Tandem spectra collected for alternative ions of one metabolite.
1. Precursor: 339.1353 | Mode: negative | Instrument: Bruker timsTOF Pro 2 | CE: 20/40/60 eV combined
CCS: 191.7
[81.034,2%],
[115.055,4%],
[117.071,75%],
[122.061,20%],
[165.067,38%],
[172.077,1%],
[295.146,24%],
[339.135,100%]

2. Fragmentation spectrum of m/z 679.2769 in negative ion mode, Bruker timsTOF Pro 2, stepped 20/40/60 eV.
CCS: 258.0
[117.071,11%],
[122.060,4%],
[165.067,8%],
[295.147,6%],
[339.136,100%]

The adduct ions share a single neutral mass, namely 340.1426 from 339.1353 as [M-H]-; 340.1421 from 679.2769 as [2M-H]-.
1. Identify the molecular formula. C19H20N2O4
2. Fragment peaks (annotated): from the [M-H]- precursor, 295.146 C18H19N2O2-, 165.067 C8H9N2O2-, 122.061 C7H8NO-, 117.071 C9H9-, 115.055 C9H7-
3. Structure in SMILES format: Cc1nc(C2CC2)oc1C(=O)N1CC(C(=O)O)C(c2ccccc2)C1
